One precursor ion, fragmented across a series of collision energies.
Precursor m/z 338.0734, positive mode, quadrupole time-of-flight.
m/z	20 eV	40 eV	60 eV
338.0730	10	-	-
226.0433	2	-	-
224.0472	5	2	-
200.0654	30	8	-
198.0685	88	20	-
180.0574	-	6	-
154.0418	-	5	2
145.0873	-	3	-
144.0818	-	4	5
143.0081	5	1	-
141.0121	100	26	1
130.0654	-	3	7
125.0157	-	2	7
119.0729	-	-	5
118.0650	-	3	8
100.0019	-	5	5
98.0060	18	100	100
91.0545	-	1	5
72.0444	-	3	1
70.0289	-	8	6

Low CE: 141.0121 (C5H5N2OS+) most intense. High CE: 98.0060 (C4H4NS+) most intense.
adduct	[M+H]+
fragments	198.0685 C10H13ClNO+, 141.0121 C5H5N2OS+, 98.0060 C4H4NS+
formula	C15H16ClN3O2S
smiles	O=C(NCc1nccs1)N1CCOC(c2ccccc2Cl)C1
